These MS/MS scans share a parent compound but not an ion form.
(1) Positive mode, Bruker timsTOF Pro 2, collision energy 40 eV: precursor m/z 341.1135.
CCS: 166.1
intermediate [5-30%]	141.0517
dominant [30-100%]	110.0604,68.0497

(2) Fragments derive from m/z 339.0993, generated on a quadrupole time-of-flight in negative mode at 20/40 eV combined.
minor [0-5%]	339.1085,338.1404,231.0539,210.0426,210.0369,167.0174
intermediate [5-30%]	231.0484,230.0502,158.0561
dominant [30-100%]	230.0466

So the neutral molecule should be 340.1062 from 341.1135 as [M+H]+, 340.1066 from 339.0993 as [M-H]-.
- Elemental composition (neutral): C16H18F2N2O2S
- Peak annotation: from the [M-H]- precursor, 230.0466 C10H10F2NOS-, 167.0174 C8H7O2S-
- Assigned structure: Cc1noc(C)c1CSCC(=O)NC(C)c1ccc(F)c(F)c1
- Record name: N-[1-(3,4-difluorophenyl)ethyl]-2-{[(3,5-dimethyl-1,2-oxazol-4-yl)methyl]sulfanyl}acetamide
